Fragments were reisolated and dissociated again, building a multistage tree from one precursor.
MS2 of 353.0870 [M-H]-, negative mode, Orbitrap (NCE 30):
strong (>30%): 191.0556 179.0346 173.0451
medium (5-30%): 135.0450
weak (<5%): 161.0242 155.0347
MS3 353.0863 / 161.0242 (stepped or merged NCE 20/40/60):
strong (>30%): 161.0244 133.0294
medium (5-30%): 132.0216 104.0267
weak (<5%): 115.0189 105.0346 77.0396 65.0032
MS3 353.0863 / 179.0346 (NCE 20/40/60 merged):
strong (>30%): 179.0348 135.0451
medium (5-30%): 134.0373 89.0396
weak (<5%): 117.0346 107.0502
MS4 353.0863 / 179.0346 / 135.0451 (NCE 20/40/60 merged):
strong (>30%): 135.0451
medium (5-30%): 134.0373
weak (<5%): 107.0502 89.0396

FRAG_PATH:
C16H17O9-, minus C7H12O6 gives C9H5O3-
C16H17O9-, minus C7H10O5 gives C9H7O4-, minus CO2 gives C8H7O2-
Formula	C16H18O9
Class	Organic oxygen compounds > Organooxygen compounds > Alcohols and polyols
Np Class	Shikimates and Phenylpropanoids / Phenylpropanoids (C6-C3)
Smiles	O=C(C=Cc1ccc(O)c(O)c1)OC1CC(O)(C(=O)O)CC(O)C1O
